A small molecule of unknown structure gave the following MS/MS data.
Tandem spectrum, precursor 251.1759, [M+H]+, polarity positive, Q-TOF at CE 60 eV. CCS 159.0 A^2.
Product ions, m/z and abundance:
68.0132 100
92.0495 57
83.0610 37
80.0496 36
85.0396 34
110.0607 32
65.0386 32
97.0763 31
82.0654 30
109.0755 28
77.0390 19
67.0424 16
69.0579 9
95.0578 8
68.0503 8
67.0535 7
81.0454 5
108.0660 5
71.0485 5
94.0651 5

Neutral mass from [M+H]+: 251.1759 - 1.0073 = 250.1686 Da.
Got 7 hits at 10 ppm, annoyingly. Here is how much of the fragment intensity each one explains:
C7H22N8S -0.8 ppm, 35%
C14H22N2O2 +2.0 ppm, 97%
C11H23FN2O3 -2.6 ppm, 4%
C7H19FN8O +8.1 ppm, 35%
With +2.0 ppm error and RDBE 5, C14H22N2O2 fits the fragments better than the alternatives.
Fragments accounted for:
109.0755 C6H9N2+, loss of C8H14O2
97.0763 C5H9N2+, loss of C9H14O2
85.0396 C3H5N2O+, loss of C11H18O
83.0610 C4H7N2+, loss of C10H16O2
68.0132 C3H2NO+, loss of C11H21NO
67.0535 C5H7+, loss of C9H16N2O2
65.0386 C5H5+, loss of C9H18N2O2
Bond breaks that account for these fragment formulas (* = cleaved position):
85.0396 *Cc1noc(*)n1
Identified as C1CCCC(c2nc(CC3CCCO3)no2)CC1 (molecular formula C14H22N2O2).
